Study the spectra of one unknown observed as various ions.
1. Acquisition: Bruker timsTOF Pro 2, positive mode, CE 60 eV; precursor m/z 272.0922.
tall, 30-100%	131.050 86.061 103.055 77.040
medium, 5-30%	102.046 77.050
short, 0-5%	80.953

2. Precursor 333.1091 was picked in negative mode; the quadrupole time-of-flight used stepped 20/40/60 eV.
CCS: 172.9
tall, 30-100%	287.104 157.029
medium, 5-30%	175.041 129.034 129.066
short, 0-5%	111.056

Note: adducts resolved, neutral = 288.1115 from 272.0922 as [M+H-NH3]+, 288.1109 from 333.1091 as [M+HCOO]-.
Which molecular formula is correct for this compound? C15H16N2O4. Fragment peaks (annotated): from the [M+H-NH3]+ precursor, 131.050 C9H7O+; 103.055 C8H7+; 102.046 C8H6+; 86.061 C4H8NO+; 77.040 C6H5+. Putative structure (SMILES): NC(=O)C1COCCN1C(=O)Cc1coc2ccccc12.
